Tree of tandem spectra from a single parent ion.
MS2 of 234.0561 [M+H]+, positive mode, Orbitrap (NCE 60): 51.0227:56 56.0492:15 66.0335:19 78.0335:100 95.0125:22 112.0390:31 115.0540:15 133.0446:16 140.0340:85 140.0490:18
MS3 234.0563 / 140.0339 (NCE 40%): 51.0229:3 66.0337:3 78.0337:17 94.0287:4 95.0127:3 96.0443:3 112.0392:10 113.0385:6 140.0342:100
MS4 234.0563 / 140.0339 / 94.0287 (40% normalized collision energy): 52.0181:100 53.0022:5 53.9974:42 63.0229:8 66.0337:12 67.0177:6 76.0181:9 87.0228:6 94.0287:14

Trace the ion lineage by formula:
C12H9FNO3+, minus C6H3F gives C6H6NO3+, minus CH2O2 gives C5H4NO+
{"formula": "C12H8FNO3", "smiles": "c1cc(Oc2ccccc2F)ncc1C(=O)O"}
